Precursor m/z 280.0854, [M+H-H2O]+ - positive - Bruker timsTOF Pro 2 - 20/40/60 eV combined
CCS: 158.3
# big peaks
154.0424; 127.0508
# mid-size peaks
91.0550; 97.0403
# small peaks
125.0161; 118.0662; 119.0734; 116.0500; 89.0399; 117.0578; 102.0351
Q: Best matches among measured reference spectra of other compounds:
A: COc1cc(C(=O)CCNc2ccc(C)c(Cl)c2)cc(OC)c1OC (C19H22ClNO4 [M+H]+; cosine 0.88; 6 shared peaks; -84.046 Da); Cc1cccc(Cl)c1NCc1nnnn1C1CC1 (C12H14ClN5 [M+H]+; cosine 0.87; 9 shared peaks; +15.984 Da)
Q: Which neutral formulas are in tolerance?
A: C13H16ClN3O3 (+2.3 ppm), C11H12F5N3O (-4.6 ppm), C13H16ClF4N (-6.9 ppm), C13H19Cl2F2N (+8.2 ppm), C8H14ClF2N7O (-9.9 ppm); 37 CHNOPSFCl formulas within 10 ppm
Q: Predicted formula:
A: C13H16ClN3O3
Q: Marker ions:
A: 125.0161 = chlorobenzyl; 91.0550 = benzyl/tropylium
Q: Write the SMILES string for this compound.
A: COCCc1noc(CNc2cc(CO)ccc2Cl)n1
